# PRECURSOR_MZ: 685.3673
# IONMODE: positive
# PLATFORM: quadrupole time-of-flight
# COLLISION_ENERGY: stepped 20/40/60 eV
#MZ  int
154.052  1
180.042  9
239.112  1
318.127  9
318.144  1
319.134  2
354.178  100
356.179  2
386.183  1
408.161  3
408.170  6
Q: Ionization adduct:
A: [2M+Na]+
Q: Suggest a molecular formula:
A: C18H25N3O3
Q: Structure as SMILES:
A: Cc1ccc(CCC(=O)NCC(=O)N2CCCC(C(N)=O)C2)cc1
